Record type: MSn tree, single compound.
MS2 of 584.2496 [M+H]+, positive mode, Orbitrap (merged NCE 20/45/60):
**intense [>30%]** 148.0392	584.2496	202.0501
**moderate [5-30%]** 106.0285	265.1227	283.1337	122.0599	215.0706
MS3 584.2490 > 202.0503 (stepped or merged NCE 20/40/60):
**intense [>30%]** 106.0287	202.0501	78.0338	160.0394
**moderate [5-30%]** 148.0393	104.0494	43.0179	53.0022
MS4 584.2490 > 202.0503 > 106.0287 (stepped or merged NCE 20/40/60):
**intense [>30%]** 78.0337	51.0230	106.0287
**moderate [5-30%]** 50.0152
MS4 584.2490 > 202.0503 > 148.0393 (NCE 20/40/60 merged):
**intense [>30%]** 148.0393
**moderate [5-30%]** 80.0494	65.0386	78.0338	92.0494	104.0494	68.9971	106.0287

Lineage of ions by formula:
C31H38NO10+ -(C20H30O7)-> C11H8NO3+ -(C3H2O)-> C8H6NO2+
1. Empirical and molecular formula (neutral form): C31H37NO10
2. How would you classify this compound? Lipids and lipid-like molecules > Steroids and steroid derivatives > Hydroxysteroids
3. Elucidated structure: CC(=O)OCC1(C)C(OC(C)=O)CCC2(C)C1CC(OC(C)=O)C1(C)Oc3cc(-c4cccnc4)oc(=O)c3C(O)C21
4. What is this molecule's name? Pyripyropene A
5. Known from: Aspergillus fumigatus, Neosartorya pseudofischeri, Aspergillus sydowii, Aspergillus fischeri
